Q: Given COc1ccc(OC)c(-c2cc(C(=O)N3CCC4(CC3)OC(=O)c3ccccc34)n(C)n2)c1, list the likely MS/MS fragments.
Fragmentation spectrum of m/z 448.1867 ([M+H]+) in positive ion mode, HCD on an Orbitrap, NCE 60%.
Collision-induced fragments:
- 56.0129 , 6
- 68.0492 , 21
- 131.0853 , 11
- 141.0696 , 11
- 145.0645 , 6
- 148.0516 , 6
- 169.0646 , 35
- 176.0704 , 38
- 188.0704 , 7
- 202.0502 , 7
- 202.0736 , 40
- 215.0451 , 12
- 217.0971 , 100
- 230.0686 , 6
- 244.0715 , 7
- 245.0919 , 89
